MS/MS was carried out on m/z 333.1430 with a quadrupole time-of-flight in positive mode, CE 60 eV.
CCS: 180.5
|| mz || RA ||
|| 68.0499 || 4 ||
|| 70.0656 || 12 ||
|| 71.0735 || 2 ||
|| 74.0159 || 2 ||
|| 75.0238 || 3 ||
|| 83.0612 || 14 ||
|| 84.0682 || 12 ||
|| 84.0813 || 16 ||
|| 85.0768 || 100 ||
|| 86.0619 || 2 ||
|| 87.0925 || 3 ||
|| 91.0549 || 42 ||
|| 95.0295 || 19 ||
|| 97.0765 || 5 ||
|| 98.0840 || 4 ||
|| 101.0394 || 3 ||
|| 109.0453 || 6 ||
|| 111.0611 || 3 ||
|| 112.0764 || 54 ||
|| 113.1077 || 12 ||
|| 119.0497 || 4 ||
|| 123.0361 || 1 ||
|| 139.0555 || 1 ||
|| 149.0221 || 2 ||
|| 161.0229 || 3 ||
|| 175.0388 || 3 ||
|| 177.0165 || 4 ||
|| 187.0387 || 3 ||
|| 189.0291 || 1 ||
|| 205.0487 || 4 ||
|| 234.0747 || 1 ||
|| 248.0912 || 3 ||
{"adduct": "[M+H]+", "formula": "C15H19F3N2O3", "smiles": "CC(=O)N1CCN(CCOc2ccc(OC(F)(F)F)cc2)CC1", "name": "1-(4-{2-[4-(trifluoromethoxy)phenoxy]ethyl}piperazin-1-yl)ethan-1-one"}
